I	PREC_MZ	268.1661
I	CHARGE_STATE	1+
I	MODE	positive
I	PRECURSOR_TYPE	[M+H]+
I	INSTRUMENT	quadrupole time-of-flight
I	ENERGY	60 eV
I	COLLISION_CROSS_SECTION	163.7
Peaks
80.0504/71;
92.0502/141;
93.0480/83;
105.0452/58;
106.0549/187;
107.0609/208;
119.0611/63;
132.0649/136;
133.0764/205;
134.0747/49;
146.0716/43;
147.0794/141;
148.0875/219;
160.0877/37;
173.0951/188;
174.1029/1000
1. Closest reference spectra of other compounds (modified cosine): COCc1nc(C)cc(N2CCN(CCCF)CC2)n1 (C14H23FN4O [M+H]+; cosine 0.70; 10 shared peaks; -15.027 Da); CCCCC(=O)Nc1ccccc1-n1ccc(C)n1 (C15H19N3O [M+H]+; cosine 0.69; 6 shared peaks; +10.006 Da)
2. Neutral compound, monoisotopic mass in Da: 267.1583
3. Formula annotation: C13H21N3O3
4. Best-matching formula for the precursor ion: C13H22N3O3+
5. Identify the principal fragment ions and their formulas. 174.1029 C10H12N3+; 148.0875 C8H10N3+; 119.0611 C7H7N2+; 107.0609 C6H7N2+; 106.0549 C6H6N2+; 105.0452 C6H5N2+; 92.0502 C6H6N+; 80.0504 C5H6N+
6. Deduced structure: COCc1nc(C)cc(N2CC(OC)CC2CO)n1
